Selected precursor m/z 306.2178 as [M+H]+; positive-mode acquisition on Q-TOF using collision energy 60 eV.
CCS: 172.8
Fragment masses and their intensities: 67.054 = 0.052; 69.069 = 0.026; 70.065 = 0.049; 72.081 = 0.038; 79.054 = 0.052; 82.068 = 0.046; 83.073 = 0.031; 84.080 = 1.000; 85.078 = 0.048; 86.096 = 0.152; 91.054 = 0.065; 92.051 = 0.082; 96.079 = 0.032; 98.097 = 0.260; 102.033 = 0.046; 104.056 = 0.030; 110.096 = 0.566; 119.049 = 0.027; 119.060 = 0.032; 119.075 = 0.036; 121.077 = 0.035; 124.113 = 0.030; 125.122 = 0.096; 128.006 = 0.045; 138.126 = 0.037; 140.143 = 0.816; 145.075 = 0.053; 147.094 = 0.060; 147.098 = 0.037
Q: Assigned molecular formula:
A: C17H27N3O2
Q: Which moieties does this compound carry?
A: amide; alcohol; tertiary amine; aniline nitrogen; benzene ring; piperidine
Q: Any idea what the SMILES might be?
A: c1ccc(NC(=O)CO)cc1NC1CCN(CC(C)C)CC1
